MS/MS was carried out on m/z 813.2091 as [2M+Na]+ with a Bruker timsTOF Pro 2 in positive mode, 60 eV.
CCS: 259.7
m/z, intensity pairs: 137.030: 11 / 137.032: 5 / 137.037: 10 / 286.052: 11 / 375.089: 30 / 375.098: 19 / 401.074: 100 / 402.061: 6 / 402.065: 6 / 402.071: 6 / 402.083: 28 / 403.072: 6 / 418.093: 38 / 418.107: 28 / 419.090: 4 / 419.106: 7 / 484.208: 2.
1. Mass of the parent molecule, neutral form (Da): 395.1093
2. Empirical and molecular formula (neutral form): C18H16F3N3O4
3. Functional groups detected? amide; imide; urea; benzene ring; trifluoromethyl
4. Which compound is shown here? N-[3-(carbamoylamino)-3-oxopropyl]-3-[3-(trifluoromethyl)phenoxy]benzamide
5. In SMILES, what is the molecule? NC(=O)NC(=O)CCNC(=O)c1cccc(Oc2cccc(C(F)(F)F)c2)c1
